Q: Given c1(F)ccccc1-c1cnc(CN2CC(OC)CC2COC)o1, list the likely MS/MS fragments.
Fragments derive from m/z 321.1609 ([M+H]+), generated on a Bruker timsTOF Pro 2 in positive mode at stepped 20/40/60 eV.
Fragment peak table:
{71.049, 3} <C4H7O+>; {86.060, 6} <C4H8NO+>; {94.065, 9} <C6H8N+>; {96.081, 6} <C6H10N+>; {97.065, 3} <C6H9O+>; {101.039, 5}; {121.045, 21}; {123.025, 3}; {126.092, 4} <C7H12NO+>; {158.118, 100} <C8H16NO2+>; {176.051, 16} <C10H7FNO+>; {321.162, 36} <C17H22FN2O3+>
